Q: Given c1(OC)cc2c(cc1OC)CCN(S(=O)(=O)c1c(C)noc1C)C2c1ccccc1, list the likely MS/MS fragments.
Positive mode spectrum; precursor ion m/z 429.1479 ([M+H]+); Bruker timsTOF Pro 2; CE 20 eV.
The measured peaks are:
91.055:137|165.091:1000|253.123:569|268.134:60|269.141:71|351.102:120|429.148:345
Ion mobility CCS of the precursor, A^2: 197.4
